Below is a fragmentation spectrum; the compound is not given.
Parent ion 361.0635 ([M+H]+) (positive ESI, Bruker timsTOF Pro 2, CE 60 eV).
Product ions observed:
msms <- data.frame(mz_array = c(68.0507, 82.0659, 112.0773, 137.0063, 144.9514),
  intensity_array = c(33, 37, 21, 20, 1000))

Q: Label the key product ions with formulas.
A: 144.9514 C5H2ClOS+; 82.0659 C5H8N+; 68.0507 C4H6N+
Q: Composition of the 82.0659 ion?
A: C5H8N+
Q: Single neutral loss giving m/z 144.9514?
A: C9H16N2O4
Q: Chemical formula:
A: C14H17ClN2O5S
Q: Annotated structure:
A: CC(=O)N(CC(=O)O)CC1CN(C(=O)c2ccc(Cl)s2)CCO1
Q: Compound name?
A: 2-(N-{[4-(5-chlorothiophene-2-carbonyl)morpholin-2-yl]methyl}acetamido)acetic acid
